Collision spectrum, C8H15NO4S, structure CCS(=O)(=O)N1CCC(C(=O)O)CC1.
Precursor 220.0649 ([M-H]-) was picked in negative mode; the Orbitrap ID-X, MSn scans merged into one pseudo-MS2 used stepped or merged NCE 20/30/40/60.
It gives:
{"x": [61.9704,63.9622,64.9701,78.9732,79.9810,91.9810,93.0013,108.0124,128.0715,148.0435,176.0747,220.0644], "h": [9,91,48,19,24,4,31,10,100,56,41,92], "ion": ["NOS-","O2S-","HO2S-","HNO2S-","H2NO2S-","CH2NO2S-","C2H5O2S-","C2H6NO2S-","C6H10NO2-","C5H10NO2S-","C7H14NO2S-","C8H14NO4S-"]}
